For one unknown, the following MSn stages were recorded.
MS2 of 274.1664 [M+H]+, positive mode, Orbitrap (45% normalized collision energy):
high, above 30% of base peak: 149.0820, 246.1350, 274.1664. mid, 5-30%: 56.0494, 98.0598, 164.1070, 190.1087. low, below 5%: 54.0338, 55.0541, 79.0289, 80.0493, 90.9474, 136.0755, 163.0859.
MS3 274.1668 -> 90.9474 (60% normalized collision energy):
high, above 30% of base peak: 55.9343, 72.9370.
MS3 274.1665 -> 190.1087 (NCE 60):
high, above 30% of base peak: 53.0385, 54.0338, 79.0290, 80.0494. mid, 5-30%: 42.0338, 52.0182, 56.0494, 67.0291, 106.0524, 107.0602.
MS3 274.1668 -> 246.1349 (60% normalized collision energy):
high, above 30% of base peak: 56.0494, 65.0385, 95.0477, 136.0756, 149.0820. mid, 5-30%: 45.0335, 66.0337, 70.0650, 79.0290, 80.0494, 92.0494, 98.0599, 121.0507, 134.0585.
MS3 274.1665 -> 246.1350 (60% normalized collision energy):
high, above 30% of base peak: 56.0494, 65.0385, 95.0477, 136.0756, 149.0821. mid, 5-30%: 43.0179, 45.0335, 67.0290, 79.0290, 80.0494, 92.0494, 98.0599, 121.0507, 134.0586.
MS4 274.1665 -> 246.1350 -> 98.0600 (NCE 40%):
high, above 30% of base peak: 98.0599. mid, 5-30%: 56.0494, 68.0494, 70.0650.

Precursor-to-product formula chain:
C14H20N5O+ -(C5H8O)-> C9H12N5+
C14H20N5O+ -(C2H4)-> C12H16N5O+ -(C7H8N4)-> C5H8NO+
What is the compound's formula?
C14H19N5O
Structure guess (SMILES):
CCc1nnc2ccc(N3CCOC4(CCC4)C3)nn12
